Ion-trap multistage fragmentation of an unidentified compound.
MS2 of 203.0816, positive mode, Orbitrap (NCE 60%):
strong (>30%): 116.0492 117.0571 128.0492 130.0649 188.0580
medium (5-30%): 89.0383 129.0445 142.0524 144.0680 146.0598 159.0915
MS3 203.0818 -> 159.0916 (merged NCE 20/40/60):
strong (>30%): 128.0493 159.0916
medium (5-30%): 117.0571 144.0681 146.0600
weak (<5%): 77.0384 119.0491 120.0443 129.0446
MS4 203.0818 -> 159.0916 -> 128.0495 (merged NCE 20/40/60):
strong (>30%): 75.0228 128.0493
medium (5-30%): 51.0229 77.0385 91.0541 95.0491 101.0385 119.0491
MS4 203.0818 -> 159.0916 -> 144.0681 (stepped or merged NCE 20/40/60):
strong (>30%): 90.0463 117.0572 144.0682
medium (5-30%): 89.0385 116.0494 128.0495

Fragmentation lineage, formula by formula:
C11H11N2O2+ -(CO2)-> C10H11N2+ -(CH5N)-> C9H6N+
C11H11N2O2+ -(CO2)-> C10H11N2+ -(CH3)-> C9H8N2+
{"adduct": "[M+H]+", "formula": "C11H10N2O2", "smiles": "CNc1cc(C(=O)O)c2ccccc2n1", "name": "2-(methylamino)quinoline-4-carboxylic acid"}
